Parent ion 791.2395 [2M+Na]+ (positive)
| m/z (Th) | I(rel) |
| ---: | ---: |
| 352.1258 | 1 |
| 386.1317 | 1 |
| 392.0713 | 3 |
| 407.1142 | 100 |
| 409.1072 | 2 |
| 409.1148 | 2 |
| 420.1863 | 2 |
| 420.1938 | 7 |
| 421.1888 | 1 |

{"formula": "C21H21ClN2O3", "instrument": "Bruker timsTOF Pro 2", "collision_energy": "60 eV", "ccs": "275.3"}
